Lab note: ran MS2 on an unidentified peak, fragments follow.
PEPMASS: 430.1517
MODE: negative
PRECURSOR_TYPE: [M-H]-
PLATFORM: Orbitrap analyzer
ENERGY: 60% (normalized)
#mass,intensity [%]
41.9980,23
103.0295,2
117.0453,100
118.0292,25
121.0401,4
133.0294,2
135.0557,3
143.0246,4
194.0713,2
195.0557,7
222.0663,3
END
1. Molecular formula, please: C23H21N5O4
2. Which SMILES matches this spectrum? COc1ccccc1C=NNC(=O)c1cccc(C(=O)NN=Cc2ccccc2OC)n1
